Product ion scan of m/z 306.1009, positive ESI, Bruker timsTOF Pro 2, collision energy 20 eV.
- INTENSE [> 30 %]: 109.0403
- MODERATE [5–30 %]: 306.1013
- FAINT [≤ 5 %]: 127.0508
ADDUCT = [M+H]+
FORMULA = C15H16ClN3O2
FRAGMENTS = 109.0403 C5H5N2O+
GROUPS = amide, benzene ring, imidazole, aryl chloride
SMILES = CCC1CN(C(=O)c2cn(C)cn2)c2cccc(Cl)c2O1
NAME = 8-chloro-2-ethyl-4-(1-methyl-1H-imidazole-4-carbonyl)-3,4-dihydro-2H-1,4-benzoxazine
